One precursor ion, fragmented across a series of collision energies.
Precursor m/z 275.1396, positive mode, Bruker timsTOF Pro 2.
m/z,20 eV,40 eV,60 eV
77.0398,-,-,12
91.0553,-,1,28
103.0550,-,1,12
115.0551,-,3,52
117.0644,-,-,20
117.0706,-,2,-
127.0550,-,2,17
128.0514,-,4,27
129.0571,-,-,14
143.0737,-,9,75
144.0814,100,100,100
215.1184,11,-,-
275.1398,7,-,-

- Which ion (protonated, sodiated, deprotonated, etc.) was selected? [M+H]+
- Based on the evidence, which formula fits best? C15H18N2O3
- Best-matching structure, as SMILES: COC(=O)C(C)NC(=O)Cn1cc(C)c2ccccc21
